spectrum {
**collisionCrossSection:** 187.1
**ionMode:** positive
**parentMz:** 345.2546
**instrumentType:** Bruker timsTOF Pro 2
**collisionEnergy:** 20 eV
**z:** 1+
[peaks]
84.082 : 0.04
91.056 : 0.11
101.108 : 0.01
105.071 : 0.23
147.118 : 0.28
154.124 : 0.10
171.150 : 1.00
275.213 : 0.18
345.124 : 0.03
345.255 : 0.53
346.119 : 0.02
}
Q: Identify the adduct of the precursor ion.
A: [M+H]+
Q: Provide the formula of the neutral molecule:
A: C21H32N2O2
Q: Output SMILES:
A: CCC(C)C(C(=O)NC1CCN(C(=O)C(C)C)CC1)c1ccccc1
